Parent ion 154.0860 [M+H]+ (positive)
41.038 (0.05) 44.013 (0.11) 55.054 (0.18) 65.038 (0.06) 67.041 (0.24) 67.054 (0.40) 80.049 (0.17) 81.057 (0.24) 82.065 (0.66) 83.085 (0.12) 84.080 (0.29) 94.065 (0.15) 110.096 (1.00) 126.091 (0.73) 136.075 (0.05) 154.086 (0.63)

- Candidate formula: C8H11NO2
- Fragment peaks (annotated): 126.091 C7H12NO+; 110.096 C7H12N+; 94.065 C6H8N+; 82.065 C5H8N+; 81.057 C5H7N+; 80.049 C5H6N+; 67.041 C4H5N+; 65.038 C5H5+
- What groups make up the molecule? carboxylic acid
- Molecular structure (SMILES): Cn1ccc(C(=O)O)c1CC
- MS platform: Orbitrap ID-X
- Collision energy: merged NCE 15/20/60
